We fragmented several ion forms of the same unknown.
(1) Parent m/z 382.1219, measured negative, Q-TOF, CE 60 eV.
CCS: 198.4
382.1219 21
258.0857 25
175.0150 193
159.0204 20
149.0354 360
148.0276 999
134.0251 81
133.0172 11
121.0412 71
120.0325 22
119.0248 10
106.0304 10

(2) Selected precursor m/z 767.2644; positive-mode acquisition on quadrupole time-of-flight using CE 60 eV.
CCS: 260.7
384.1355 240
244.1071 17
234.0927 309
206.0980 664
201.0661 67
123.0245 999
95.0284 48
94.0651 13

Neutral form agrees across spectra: 383.1292 from 382.1219 as [M-H]-, 383.1286 from 767.2644 as [2M+H]+.
{"formula": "C20H18FN3O4", "fragments": "from the [M-H]- precursor, 175.0150 C8H3N2O3-; 149.0354 C7H5N2O2-; 148.0276 C7H4N2O2-; 134.0251 C7H4NO2-; 121.0412 C6H5N2O-", "smiles": "O=C(Nc1ccc2oc(=O)[nH]c2c1)C1CCN(C(=O)c2ccc(F)cc2)CC1", "name": "1-(4-fluorobenzoyl)-N-(2-oxo-2,3-dihydro-1,3-benzoxazol-5-yl)piperidine-4-carboxamide"}
